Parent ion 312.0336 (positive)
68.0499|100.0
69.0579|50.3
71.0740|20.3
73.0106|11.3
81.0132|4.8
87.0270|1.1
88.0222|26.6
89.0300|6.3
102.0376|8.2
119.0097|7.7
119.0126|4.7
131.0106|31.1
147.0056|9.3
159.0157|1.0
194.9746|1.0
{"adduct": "[M+H]+", "formula": "C11H12F3NO2S2", "fragments": "131.0106 C6H2F3+, 69.0579 C4H7N+, 68.0499 C4H6N+", "smiles": "O=S(=O)(c1cc(F)c(F)cc1F)N1CCCSCC1", "instrument": "Bruker timsTOF Pro 2", "collision_energy": "60 eV", "ccs": "156.0"}
